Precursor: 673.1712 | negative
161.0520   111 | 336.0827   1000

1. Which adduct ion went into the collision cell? [2M-H]-
2. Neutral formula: C15H16FN3O3S
3. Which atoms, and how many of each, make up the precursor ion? C30H31F2N6O6S2-
4. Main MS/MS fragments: 161.0520 C9H6FN2-
5. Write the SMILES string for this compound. O=C(NCC1CCS(=O)(=O)C1)c1c[nH]nc1-c1ccc(F)cc1
6. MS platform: Bruker timsTOF Pro 2
7. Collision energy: stepped 20/40/60 eV
8. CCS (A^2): 268.2
